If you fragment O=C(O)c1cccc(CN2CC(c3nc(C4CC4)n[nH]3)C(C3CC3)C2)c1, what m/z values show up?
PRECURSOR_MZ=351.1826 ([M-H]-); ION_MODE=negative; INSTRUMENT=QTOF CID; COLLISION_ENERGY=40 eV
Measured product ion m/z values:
minor, 0-5%: 121.0638, 158.0715 [C9H8N3-], 172.0876 [C10H10N3-]
moderate, 5-30%: 134.0715 [C7H8N3-], 188.1191 [C11H14N3-], 215.1299 [C12H15N4-]
major, 30-100%: 174.1032 [C10H12N3-], 307.1921 [C19H23N4-]
